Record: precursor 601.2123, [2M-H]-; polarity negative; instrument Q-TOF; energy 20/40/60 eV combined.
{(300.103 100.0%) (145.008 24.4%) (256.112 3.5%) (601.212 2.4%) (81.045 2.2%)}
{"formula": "C12H19N3O4S", "fragments": "256.112 C11H18N3O2S-, 145.008 C4H5N2O2S-", "smiles": "[nH]1ncc(S(=O)(=O)N2CCCCCCC2C(=O)O)c1C"}
